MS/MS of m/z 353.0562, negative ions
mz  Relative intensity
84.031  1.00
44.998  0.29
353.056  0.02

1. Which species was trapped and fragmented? [M+HCOO]-
2. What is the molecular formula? C12H10ClFN6O
3. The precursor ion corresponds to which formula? C13H11ClFN6O3-
4. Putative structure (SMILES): Nc1nnnn1NCc1ccc(-c2ccc(F)c(Cl)c2)o1
5. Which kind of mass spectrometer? Orbitrap ID-X
6. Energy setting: NCE 15
